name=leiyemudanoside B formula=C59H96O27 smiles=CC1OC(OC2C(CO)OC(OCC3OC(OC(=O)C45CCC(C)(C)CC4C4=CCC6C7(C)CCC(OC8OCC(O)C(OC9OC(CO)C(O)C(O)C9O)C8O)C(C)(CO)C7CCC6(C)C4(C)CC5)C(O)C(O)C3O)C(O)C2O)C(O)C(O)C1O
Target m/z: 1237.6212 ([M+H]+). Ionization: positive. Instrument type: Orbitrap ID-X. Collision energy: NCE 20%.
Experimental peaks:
437.342 (999), 455.352 (884), 309.118 (834), 279.108 (819), 129.054 (759), 85.028 (413), 295.103 (346), 273.096 (343), 147.065 (319), 145.049 (311), 207.174 (297), 243.087 (274), 409.345 (265), 259.081 (261)
